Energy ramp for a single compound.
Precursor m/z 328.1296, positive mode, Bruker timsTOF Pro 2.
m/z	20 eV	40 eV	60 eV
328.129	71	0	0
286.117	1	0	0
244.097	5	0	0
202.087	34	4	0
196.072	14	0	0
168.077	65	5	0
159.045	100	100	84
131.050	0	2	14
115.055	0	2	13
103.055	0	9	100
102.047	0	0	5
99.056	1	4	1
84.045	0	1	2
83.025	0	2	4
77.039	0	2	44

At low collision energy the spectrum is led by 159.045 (C10H7O2+); at high energy, 103.055 (C8H7+) takes over.
- Fragmented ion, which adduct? [M+H]+
- Fragment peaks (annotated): 202.087 C12H12NO2+; 196.072 C8H10N3O3+; 168.077 C7H10N3O2+; 159.045 C10H7O2+; 131.050 C9H7O+; 115.055 C9H7+; 103.055 C8H7+; 77.039 C6H5+
- What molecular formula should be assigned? C17H17N3O4
- Structure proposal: Cc1nnc(C2CN(C(=O)c3oc4ccccc4c3C)CCO2)o1
- Chemical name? 2-(5-methyl-1,3,4-oxadiazol-2-yl)-4-(3-methyl-1-benzofuran-2-carbonyl)morpholine
